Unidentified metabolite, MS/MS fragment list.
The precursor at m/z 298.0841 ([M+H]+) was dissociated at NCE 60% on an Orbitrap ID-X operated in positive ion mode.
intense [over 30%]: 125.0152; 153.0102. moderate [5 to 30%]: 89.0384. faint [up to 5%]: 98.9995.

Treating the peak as [M+H]+ leaves a neutral of 298.0841 - 1.0073 = 297.0768 Da.
Accurate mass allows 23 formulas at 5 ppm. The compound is C14H16ClNO4 (+0.1 ppm, 7 rings plus double bonds).
Fragment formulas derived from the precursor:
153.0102 C8H6ClO+, loss of C6H11NO3
125.0152 C7H6Cl+, loss of C7H11NO4; chlorobenzyl
89.0384 C7H5+, loss of C7H12ClNO4
The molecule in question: 2-[4-(2-chloro-3-methylbenzoyl)morpholin-3-yl]acetic acid (C14H16ClNO4), SMILES Cc1cccc(C(=O)N2CCOCC2CC(=O)O)c1Cl.
